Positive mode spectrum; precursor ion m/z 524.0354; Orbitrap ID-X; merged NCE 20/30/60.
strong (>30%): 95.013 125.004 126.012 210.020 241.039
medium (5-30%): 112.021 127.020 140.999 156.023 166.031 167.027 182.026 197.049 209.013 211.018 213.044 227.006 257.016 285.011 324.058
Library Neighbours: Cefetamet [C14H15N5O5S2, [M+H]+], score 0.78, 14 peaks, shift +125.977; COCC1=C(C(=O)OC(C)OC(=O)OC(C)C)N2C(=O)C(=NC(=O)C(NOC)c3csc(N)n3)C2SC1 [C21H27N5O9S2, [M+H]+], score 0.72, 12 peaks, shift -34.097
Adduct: [M+H]+
Neutral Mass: 523.0290
Formula: C19H17N5O7S3
Class: Organoheterocyclic compounds > Lactams > Beta lactams
Smiles: CON=C(C(=O)NC1C(=O)N2C(C(=O)O)=C(CSC(=O)c3ccco3)CSC12)c1csc(N)n1
Name: Ceftiofur
